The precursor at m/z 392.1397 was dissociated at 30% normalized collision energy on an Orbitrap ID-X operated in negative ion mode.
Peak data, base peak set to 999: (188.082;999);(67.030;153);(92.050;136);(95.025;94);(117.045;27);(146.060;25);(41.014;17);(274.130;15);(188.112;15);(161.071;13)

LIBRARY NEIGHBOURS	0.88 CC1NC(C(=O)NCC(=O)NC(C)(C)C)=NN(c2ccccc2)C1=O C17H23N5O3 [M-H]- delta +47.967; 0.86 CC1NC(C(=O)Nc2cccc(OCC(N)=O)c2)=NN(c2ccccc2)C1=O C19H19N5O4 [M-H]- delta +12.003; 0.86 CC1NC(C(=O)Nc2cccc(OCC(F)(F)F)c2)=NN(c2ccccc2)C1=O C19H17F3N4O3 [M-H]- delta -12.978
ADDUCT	[M-H]-
FORMULA	C17H23N5O4S
SMILES	CC1N=C(C(=O)NCCN2CCS(=O)(=O)CC2)NN(c2ccccc2)C1=O
